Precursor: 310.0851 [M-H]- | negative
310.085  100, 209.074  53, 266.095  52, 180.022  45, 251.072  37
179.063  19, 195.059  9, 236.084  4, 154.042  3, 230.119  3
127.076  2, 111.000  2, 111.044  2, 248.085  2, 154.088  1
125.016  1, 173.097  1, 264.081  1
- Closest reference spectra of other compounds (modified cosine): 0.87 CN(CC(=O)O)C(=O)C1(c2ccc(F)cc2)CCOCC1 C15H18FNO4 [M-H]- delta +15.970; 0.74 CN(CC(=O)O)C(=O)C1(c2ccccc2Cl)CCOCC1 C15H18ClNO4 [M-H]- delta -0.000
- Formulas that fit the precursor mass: C15H18ClNO4 (-0.2 ppm), C12H19ClFNO5 (-3.9 ppm), C16H14ClN5 (-4.5 ppm), C13H14F5NO2 (-6.7 ppm); 47 CHNOPSFCl formulas within 10 ppm
- Formula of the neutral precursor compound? C15H18ClNO4
- Functional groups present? carboxylic acid, amide, benzene ring, aryl chloride
- What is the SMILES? CN(CC(=O)O)C(=O)C1(c2ccc(Cl)cc2)CCOCC1
- MS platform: Bruker timsTOF Pro 2
- Energy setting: 20 eV
- Collision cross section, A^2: 172.7
